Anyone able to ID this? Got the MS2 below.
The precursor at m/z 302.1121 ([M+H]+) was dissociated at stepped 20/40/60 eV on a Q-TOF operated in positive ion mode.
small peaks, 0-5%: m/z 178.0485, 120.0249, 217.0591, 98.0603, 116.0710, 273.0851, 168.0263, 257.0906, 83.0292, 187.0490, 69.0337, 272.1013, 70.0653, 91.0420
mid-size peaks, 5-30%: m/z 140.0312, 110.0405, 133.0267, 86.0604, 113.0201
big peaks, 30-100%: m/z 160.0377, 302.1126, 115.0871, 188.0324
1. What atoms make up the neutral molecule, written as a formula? C13H14F3N3O2
2. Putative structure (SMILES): CC1(C(N)=O)CN(C(=O)Cc2cccc(C(F)(F)F)n2)C1
